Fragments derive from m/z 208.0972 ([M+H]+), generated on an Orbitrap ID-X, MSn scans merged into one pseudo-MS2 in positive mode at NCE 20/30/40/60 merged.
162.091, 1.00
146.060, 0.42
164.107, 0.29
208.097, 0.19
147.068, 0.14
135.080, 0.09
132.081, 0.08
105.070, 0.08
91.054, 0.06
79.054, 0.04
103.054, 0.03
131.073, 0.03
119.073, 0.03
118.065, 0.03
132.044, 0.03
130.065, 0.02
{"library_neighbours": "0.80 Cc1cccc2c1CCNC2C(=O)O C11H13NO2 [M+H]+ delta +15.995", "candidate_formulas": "C11H13NO3 (+1.8 ppm), C9H15F2NS (+2.9 ppm), C8H14FNO4 (-3.7 ppm)", "formula": "C11H13NO3", "smiles": "COc1cccc2c1CCNC2C(=O)O"}
